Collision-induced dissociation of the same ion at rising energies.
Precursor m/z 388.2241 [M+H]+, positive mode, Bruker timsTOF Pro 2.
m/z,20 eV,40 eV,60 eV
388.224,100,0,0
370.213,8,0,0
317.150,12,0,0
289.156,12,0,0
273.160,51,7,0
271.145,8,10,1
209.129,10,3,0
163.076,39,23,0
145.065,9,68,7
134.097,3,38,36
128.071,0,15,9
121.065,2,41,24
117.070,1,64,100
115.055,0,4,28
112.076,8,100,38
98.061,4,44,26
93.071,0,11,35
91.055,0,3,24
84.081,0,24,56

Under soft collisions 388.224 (C21H30N3O4+) leads; under hard collisions 117.070 (C9H9+) leads.
For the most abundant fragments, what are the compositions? 317.150 C17H21N2O4+, 289.156 C16H21N2O3+, 273.160 C16H21N2O2+, 209.129 C11H17N2O2+, 163.076 C10H11O2+, 145.065 C10H9O+, 134.097 C9H12N+, 128.071 C6H10NO2+. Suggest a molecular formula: C21H29N3O4. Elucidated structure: Cc1ccc(C(CNC(=O)C2CCN(C(=O)N3CCCC3)CC2)C(=O)O)cc1.
